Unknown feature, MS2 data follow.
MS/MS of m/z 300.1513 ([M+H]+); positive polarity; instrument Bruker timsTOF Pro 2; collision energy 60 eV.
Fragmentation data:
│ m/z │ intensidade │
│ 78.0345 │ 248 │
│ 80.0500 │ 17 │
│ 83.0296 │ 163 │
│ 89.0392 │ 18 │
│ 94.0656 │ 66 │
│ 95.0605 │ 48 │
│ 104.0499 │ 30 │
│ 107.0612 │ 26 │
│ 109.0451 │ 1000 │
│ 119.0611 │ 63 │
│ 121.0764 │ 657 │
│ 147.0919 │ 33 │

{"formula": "C17H18FN3O", "smiles": "O=C(Cc1cccc(F)c1)N1CCN(c2ccccn2)CC1", "name": "2-(3-fluorophenyl)-1-[4-(pyridin-2-yl)piperazin-1-yl]ethan-1-one"}
